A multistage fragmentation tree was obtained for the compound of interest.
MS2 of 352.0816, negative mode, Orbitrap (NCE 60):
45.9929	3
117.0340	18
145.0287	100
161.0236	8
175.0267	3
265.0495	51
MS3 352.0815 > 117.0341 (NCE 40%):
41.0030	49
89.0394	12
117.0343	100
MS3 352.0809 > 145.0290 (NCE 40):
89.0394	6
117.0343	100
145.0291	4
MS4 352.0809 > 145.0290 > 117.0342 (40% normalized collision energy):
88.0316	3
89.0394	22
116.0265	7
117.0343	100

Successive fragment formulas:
C19H14NO6- -(C11H9NO5)-> C8H5O-
C19H14NO6- -(C10H9NO4)-> C9H5O2- -(CO)-> C8H5O-
So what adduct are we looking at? [M-H]-. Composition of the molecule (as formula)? C19H15NO6. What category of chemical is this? Coumarins and derivatives / Hydroxycoumarins. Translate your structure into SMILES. CC(=O)CC(c1ccc([N+](=O)[O-])cc1)c1c(O)c2ccccc2oc1=O. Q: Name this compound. Acenocoumarol.
